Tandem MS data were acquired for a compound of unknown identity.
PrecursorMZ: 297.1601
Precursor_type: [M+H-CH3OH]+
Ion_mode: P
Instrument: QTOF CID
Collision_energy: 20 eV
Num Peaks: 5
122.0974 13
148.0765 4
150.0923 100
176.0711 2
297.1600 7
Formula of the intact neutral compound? C19H24N2O3. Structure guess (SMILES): COCc1ccc(C2CCCN2C(=O)NCCc2ccccc2)o1.
